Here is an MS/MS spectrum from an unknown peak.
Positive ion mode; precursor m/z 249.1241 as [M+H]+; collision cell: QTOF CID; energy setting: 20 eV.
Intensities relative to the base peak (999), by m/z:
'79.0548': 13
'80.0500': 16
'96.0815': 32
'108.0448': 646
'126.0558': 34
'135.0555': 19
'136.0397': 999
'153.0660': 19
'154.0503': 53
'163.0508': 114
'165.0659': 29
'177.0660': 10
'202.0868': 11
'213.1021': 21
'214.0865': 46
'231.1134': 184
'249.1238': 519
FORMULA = C13H16N2O3
SMILES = Cc1cc(O)nc(C(=O)N2CC(O)(C3CC3)C2)c1
